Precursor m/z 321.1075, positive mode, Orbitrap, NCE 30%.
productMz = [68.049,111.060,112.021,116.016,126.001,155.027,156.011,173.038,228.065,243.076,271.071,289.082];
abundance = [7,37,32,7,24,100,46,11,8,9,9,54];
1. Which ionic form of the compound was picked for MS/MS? [M+H]+
2. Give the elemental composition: C13H18F2N2O3S
3. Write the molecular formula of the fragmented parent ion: C13H19F2N2O3S+
4. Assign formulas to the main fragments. 289.082 C12H15F2N2O2S+, 243.076 C11H13F2N2S+, 173.038 C6H9N2O2S+, 156.011 C6H6NO2S+, 155.027 C6H7N2OS+, 126.001 C5H4NOS+, 112.021 C5H6NS+, 111.060 C7H8F+
5. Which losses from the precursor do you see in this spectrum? CH4O (methanol) to 289.082
6. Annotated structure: C(OC)c1ncc(C(=O)NCC2(O)CCC(F)(F)CC2)s1
